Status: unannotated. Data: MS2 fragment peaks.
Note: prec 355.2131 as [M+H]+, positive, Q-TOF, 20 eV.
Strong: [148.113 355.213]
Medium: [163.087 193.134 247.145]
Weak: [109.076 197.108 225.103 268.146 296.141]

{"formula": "C20H26N4O2", "rdbe": "10", "smiles": "CCN(C)C(C(=O)NCCC(=O)Nc1cccc(C)n1)c1ccccc1"}
